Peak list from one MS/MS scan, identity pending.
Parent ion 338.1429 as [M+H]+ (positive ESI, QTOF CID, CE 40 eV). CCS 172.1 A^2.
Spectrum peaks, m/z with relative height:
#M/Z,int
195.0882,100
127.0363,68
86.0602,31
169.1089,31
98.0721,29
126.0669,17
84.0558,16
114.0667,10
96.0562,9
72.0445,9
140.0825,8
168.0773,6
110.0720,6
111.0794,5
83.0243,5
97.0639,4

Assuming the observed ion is [M+H]+, M is 338.1429 - 1.0073 = 337.1356 Da.
50 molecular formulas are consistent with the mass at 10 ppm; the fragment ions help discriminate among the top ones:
C12H18F3N5O3 -1.6 ppm, 100%
C15H17F2N5O2 +1.8 ppm, 100%
C13H22F2N3O3P -3.1 ppm, 100%
C15H17F2N5O2 and C12H18F3N5O3 tie on the fragments. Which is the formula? C15H17F2N5O2 (+1.8 ppm, RDBE 9).
The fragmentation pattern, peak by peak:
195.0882 C8H11N4O2+, loss of C7H7F2N
169.1089 C7H13N4O+, loss of C8H5F2NO
127.0363 C7H5F2+, loss of C8H13N5O2
114.0667 C4H8N3O+, loss of C11H10F2N2O
98.0721 C4H8N3+, loss of C11H10F2N2O2
86.0602 C4H8NO+, loss of C11H10F2N4O
84.0558 C3H6N3+, loss of C12H12F2N2O2
Substructures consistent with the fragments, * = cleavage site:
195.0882 *C(=O)N1CCOC(c2nncn2C)C1
169.1089 *N1CCOC(c2nncn2C)C1
127.0363 *Cc1ccc(F)c(F)c1
114.0667 *OC(*)c1nncn1C
Structure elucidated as C1CN(C(=O)NCc2ccc(F)c(F)c2)CC(c2nncn2C)O1; its formula is C15H17F2N5O2.
